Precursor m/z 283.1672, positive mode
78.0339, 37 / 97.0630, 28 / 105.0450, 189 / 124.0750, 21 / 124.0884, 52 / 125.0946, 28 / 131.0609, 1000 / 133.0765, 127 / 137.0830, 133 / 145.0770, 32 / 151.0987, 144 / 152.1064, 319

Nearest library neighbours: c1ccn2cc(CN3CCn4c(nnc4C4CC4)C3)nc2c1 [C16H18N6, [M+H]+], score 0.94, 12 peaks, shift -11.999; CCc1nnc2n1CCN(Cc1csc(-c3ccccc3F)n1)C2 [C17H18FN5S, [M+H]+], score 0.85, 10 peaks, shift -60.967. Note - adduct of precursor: [M+H]+. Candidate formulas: C17H21F3 (+1.4 ppm), C15H18N6 (+2.2 ppm), C11H23FN2O5 (+2.9 ppm), C9H20F2N6O2 (-5.9 ppm), C14H22N2O4 (+7.0 ppm); 18 CHNOPSFCl formulas within 10 ppm. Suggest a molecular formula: C15H18N6. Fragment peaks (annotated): 152.1064 C7H12N4+, 151.0987 C7H11N4+, 137.0830 C6H9N4+, 131.0609 C8H7N2+, 105.0450 C6H5N2+. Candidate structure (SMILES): CCc1nnc2n1CCN(Cc1cn3ccccc3n1)C2. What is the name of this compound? 3-ethyl-7-({imidazo[1,2-a]pyridin-2-yl}methyl)-5H,6H,7H,8H-[1,2,4]triazolo[4,3-a]pyrazine. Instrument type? Bruker timsTOF Pro 2. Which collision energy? 40 eV. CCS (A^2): 159.7.
